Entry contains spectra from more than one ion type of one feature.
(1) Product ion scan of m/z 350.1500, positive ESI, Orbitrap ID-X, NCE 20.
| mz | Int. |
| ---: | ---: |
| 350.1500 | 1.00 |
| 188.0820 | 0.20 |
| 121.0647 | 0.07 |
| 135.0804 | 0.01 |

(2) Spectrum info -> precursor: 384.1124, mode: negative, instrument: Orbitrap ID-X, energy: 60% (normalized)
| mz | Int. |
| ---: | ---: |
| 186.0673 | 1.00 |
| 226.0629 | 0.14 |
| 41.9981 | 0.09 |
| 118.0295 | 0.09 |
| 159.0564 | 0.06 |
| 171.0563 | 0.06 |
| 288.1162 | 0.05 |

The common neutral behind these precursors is 349.1427 from 350.1500 as [M+H]+, 349.1430 from 384.1124 as [M+Cl]-.
What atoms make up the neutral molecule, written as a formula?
C20H19N3O3
Label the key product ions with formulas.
from the [M+Cl]- precursor, 226.0629 C12H8N3O2-, 186.0673 C10H8N3O-, 171.0563 C10H7N2O-, 41.9981 CNO-
What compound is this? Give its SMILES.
COc1ccccc1CCC(=O)Nc1cnc(-c2cccc(O)c2)nc1
